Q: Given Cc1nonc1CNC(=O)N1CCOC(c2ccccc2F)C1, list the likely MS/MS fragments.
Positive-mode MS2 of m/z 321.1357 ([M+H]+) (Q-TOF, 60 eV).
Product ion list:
91.0549 35
101.0391 29 C8H5+
103.0549 30
109.0459 100 C7H6F+
118.0661 30
137.0650 31
146.0488 32
148.0571 27 C9H7FN+
